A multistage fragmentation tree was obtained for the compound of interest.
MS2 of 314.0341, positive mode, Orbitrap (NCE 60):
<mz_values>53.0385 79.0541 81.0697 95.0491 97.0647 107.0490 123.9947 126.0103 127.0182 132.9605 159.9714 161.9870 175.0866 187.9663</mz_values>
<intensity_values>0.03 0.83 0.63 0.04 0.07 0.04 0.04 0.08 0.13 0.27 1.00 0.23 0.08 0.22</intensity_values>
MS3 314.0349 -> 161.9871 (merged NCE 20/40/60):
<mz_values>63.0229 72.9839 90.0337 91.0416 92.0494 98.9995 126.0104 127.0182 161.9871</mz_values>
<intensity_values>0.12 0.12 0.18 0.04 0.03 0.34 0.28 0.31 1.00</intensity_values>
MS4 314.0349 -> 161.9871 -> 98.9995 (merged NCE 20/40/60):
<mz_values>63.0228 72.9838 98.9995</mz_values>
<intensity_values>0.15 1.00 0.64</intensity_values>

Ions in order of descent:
C14H14Cl2NO3+ -(C8H8O3)-> C6H6Cl2N+
Question: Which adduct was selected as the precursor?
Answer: [M+H]+
Question: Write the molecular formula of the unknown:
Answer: C14H13Cl2NO3
Question: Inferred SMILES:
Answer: c1cc(Cl)cc(NC(=O)C2CC=CCC2C(=O)O)c1Cl
